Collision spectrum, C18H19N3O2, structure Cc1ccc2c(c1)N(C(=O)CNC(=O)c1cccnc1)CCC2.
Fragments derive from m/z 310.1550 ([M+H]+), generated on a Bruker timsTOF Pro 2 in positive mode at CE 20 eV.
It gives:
<mass_to_charge>106.0296 120.0817 135.0560 148.1129 163.0509 310.1561</mass_to_charge>
<int>9 4 64 100 34 19</int>
<label>"C6H4NO+" "C8H10N+" "C7H7N2O+" "C10H14N+" "C8H7N2O2+" "C18H20N3O2+"</label>
Ion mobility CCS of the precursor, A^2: 188.3
